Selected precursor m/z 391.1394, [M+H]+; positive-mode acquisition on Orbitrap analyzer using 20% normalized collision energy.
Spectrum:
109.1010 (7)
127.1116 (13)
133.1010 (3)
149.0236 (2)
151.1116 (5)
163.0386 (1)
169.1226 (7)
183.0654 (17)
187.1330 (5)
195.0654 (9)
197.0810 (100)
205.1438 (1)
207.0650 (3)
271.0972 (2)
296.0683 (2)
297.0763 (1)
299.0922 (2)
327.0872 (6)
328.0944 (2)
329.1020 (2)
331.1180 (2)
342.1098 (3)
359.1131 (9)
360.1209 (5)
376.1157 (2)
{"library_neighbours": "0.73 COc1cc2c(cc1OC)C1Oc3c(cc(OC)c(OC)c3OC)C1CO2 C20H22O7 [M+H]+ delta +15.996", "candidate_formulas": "C12H24ClFN4O7 (+0.9 ppm), C13H19F5N4O4 (-1.3 ppm), C20H22O8 (+1.7 ppm), C21H24ClFN2S (-3.0 ppm); 71 CHNOPSFCl formulas within 5 ppm", "formula": "C20H22O8", "fragments": "197.0810 C10H13O4+, 195.0654 C10H11O4+, 183.0654 C9H11O4+", "class": "Isoflavanquinones", "np_class": "Shikimates and Phenylpropanoids > Lignans > Dibenzocyclooctadienes lignans", "smiles": "COC1=C(OC)C(=O)C(C2COc3c(cc(OC)c(OC)c3OC)C2)=CC1=O", "name": "Abruquinone b"}
